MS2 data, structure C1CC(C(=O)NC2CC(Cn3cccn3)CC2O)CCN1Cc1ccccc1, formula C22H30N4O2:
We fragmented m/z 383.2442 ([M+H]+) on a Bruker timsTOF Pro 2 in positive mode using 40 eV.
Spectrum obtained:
strong (>30%): 91.0544 202.1234
medium (5-30%): 174.1284 383.2433
weak (<5%): 69.0447 79.0541 114.0919 165.1031
CCS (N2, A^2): 195.2
